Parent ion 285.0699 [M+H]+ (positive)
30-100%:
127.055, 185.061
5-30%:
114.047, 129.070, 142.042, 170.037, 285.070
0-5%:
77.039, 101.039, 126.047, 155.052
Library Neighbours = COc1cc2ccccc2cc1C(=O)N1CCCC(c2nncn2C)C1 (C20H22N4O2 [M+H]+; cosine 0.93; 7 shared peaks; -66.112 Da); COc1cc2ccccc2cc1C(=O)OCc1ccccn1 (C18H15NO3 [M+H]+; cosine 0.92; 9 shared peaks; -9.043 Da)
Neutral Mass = 284.0619
Candidate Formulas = C15H9F5 (+0.6 ppm), C9H11F3N2O5 (+2.2 ppm), C15H12N2O2S (+2.4 ppm), C14H14ClFO3 (+3.8 ppm), C17H13ClO2 (+7.8 ppm); 45 CHNOPSFCl formulas within 10 ppm
Formula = C15H12N2O2S
Fragments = 185.061 C12H9O2+; 170.037 C11H6O2+; 142.042 C10H6O+; 129.070 C10H9+; 127.055 C10H7+
Smiles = COc1cc2ccccc2cc1C(=O)Nc1nccs1
Instrument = Bruker timsTOF Pro 2
Collision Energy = 20/40/60 eV combined
Ccs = 160.7
